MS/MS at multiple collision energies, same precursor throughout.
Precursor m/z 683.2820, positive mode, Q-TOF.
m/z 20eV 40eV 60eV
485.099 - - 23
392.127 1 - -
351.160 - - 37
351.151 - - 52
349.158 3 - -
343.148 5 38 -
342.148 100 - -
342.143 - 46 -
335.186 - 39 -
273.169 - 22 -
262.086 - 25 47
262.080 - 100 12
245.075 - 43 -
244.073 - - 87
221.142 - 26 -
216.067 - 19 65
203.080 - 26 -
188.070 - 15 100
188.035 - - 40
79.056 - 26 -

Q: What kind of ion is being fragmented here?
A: [2M+H]+
Q: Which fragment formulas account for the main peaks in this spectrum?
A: 342.143 C18H20N3O4+, 244.073 C12H10N3O3+, 79.056 C6H7+
Q: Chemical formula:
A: C18H19N3O4
Q: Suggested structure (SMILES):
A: Cc1c(C(=O)OCC2CC=CC2)nnn1-c1ccc2c(c1)OCCO2
